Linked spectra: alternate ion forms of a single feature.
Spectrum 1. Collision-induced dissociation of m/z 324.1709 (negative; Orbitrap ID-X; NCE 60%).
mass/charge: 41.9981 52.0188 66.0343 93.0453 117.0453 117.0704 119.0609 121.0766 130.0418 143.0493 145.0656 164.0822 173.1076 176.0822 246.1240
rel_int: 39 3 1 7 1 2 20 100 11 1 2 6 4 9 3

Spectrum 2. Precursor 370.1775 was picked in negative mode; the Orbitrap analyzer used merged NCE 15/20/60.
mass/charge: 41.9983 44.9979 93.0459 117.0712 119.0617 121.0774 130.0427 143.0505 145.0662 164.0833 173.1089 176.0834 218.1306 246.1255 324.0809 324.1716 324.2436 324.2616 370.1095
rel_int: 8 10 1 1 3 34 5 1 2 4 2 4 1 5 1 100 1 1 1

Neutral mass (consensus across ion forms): 325.1782 from 324.1709 as [M-H]-, 325.1793 from 370.1775 as [M+HCOO]-
- Give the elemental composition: C19H23N3O2
- Annotated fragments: from the [M-H]- precursor, 176.0822 C9H10N3O-, 121.0766 C7H9N2-, 119.0609 C7H7N2-, 93.0453 C5H5N2-, 41.9981 CNO-
- What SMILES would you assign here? O=C(NCC1(C(O)c2ccccc2)CC1)c1n[nH]c2c1CCCC2
